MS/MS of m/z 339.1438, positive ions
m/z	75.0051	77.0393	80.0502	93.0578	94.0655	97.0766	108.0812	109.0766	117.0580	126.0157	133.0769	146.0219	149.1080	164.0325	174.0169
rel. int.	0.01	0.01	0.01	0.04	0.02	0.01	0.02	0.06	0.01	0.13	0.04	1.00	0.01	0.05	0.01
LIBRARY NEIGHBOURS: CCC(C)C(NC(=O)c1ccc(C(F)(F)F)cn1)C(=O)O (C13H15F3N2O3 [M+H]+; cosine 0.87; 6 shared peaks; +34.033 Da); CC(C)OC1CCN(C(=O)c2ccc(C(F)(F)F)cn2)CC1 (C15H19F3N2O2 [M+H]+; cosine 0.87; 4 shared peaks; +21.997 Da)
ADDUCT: [M+H]+
FORMULA: C16H17F3N4O
GROUPS: amide, pyridine, pyrrolidine, pyrazole, trifluoromethyl
SMILES: Cc1n[nH]c(C)c1C1CCCN1C(=O)c1ccc(C(F)(F)F)cn1
INSTRUMENT: Bruker timsTOF Pro 2
COLLISION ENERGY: 60 eV
CCS: 180.7
